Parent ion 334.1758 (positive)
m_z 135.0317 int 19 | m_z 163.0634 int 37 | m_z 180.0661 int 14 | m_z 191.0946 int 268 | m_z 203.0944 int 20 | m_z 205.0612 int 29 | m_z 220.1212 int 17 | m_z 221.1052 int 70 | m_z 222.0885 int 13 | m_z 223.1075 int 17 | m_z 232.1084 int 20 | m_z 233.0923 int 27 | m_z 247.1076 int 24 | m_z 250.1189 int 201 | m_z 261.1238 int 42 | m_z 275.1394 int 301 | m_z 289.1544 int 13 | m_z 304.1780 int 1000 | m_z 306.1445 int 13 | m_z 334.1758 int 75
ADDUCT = [M+H]+
NEUTRAL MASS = 333.1689
FORMULA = C17H23N3O4
FRAGMENTS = 250.1189 C12H16N3O3+
RDBE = 8
SMILES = CCOc1ccc(-c2nonc2NC(=O)CC(C)C)cc1OCC
INSTRUMENT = Bruker timsTOF Pro 2
COLLISION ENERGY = 20 eV
CCS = 184.4
